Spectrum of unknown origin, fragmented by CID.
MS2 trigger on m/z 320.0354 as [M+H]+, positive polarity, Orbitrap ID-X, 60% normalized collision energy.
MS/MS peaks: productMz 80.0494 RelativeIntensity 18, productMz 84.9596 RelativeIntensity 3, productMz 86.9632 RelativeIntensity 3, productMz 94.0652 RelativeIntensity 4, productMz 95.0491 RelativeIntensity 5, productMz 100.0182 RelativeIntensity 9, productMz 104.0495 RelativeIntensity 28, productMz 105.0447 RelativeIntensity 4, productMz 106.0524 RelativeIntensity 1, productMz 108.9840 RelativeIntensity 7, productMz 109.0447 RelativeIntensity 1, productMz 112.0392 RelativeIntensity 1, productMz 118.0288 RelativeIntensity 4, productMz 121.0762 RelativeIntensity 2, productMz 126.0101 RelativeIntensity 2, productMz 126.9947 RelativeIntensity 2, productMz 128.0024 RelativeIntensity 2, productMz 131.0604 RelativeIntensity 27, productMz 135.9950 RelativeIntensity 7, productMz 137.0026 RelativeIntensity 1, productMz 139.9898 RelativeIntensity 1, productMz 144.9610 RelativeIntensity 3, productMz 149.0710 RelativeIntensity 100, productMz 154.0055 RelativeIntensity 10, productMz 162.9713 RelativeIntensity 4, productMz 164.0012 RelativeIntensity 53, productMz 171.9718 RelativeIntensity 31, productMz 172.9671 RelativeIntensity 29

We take [M+H]+, so the intact neutral weighs 320.0354 - 1.0073 = 319.0281 Da.
5 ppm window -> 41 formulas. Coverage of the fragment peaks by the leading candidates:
C9H8F2N5O4P -0.2 ppm, 99%
C15H11Cl2N3O +0.6 ppm, 99%
C10H8ClF2N5O3 -0.8 ppm, 99%
C12H12Cl2FN3O2 -2.9 ppm, 99%
Result: C15H11Cl2N3O (+0.6 ppm, RDBE 11). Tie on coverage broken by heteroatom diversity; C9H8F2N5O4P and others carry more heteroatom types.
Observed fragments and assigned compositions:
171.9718 C7H4Cl2N+, loss of C8H8N2O
149.0710 C8H9N2O+, loss of C7H3Cl2N
135.9950 C7H3ClN+, loss of C8H9ClN2O
131.0604 C8H7N2+, loss of C7H5Cl2NO
118.0288 C7H4NO+, loss of C8H8Cl2N2
108.9840 C6H2Cl+, loss of C9H10ClN3O
105.0447 C6H5N2+, loss of C9H7Cl2NO
104.0495 C7H6N+, loss of C8H6Cl2N2O
100.0182 C7H2N+, loss of C8H10Cl2N2O
Structural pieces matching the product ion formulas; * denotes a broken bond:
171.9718 *N=Cc1c(Cl)cccc1Cl
149.0710 *n1c(C)cc(C)c(C#N)c1=O
118.0288 *c1c(C)cc(C)n(*)c1=O
Conclusion: 1-[(2,6-dichlorobenzylidene)amino]-4,6-dimethyl-2-oxo-1,2-dihydropyridine-3-carbonitrile, C15H11Cl2N3O, Cc1cc(C)n(N=Cc2c(Cl)cccc2Cl)c(=O)c1C#N.
